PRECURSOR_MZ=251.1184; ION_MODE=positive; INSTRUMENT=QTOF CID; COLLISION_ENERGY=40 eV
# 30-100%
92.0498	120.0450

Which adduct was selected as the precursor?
[M+H-NH3]+
Determine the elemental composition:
C16H17N3O
Annotated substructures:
amide, primary amine, benzene ring, pyridine
Q: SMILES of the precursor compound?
Cc1cncc(C(=O)NC2Cc3ccccc3C2N)c1
